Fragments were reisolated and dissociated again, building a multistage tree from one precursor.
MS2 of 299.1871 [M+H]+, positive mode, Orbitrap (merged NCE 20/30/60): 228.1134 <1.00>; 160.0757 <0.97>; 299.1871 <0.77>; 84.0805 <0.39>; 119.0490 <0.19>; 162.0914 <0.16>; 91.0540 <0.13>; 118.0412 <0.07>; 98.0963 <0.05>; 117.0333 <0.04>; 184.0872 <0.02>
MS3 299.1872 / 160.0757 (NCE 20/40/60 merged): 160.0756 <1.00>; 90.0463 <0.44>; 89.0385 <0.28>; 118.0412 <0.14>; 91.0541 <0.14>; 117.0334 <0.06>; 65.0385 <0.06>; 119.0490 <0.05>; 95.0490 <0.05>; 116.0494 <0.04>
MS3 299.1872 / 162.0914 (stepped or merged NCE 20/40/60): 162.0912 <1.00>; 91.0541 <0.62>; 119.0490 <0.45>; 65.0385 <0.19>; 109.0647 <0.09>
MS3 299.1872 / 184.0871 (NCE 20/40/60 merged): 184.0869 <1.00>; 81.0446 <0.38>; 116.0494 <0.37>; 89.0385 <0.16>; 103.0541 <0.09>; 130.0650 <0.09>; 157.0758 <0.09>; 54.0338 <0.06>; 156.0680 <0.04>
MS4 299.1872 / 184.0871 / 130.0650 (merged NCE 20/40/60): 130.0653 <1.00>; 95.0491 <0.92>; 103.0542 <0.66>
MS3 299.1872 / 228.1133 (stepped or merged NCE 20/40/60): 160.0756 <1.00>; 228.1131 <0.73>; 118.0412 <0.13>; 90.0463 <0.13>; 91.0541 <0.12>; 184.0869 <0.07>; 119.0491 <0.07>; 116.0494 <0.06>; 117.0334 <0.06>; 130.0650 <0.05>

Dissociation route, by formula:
C17H23N4O+, minus C7H13N3 gives C10H10NO+
C17H23N4O+, minus C7H11N3 gives C10H12NO+
C17H23N4O+, minus C6H13NO gives C11H10N3+, minus C2H2N2 gives C9H8N+
C17H23N4O+, minus C4H9N gives C13H14N3O+
Chemical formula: C17H22N4O. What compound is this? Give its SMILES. c1cncn1Cc1cccc(C(=O)NCCN2CCCC2)c1.
